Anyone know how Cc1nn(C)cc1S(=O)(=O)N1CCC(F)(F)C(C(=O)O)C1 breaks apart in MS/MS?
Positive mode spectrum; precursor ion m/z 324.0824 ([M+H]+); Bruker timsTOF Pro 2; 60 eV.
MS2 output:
71.0300 (5, C4H4F+), 80.0503 (3), 81.0456 (17), 95.0612 (56), 96.0691 (100, C5H8N2+), 99.0251 (8), 111.0564 (3), 159.0231 (9), 161.0385 (2), 188.0500 (4)
Collision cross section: 164.5
